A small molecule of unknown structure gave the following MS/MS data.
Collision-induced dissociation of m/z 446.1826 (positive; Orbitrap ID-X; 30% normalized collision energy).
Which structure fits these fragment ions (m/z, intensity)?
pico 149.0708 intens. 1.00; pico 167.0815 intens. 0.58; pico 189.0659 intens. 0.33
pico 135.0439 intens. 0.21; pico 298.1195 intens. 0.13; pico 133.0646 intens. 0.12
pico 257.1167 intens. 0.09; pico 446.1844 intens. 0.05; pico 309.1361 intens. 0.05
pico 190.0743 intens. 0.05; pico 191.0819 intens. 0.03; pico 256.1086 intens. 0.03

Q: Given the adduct [M+H]+, what is the neutral mass? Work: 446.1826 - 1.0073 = 445.1753 Da.
With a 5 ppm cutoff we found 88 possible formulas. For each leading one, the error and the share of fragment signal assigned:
C24H23N5O4 +0.7 ppm, 100%
C18H29Cl2N7O2 -1.5 ppm, 100%
C21H24FN5O5 -1.8 ppm, 100%
Candidate C24H23N5O4 preferred (+0.7 ppm, RDBE 16); candidates such as C18H29Cl2N7O2 achieve the same coverage only with more heteroatom kinds.
Diagnostic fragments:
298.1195 C16H16N3O3+, loss of C8H8N2O
190.0743 C10H10N2O2+, loss of C14H14N3O2
189.0659 C10H9N2O2+, loss of C14H15N3O2
149.0708 C8H9N2O+, loss of C16H15N3O3
135.0439 C8H7O2+, loss of C16H17N5O2
Compound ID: N-(4-{[5-(4-methoxyphenyl)-1,3,4-oxadiazol-2-yl]methoxy}phenyl)-4,5,6,7-tetrahydro-1H-indazole-3-carboxamide; molecular formula C24H23N5O4; SMILES COc1ccc(-c2nnc(COc3ccc(NC(=O)c4n[nH]c5c4CCCC5)cc3)o2)cc1
